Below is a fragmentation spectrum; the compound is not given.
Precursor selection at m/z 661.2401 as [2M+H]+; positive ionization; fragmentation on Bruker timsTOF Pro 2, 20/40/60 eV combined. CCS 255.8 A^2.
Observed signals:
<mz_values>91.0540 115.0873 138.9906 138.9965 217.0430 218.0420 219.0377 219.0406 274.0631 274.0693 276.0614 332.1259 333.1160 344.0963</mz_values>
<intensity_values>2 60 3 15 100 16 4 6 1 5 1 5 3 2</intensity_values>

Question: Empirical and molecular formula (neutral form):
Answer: C16H18N4O2S
Question: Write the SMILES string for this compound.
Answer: O=C(CNC(=O)Nc1nc(Cc2ccccc2)cs1)NC1CC1
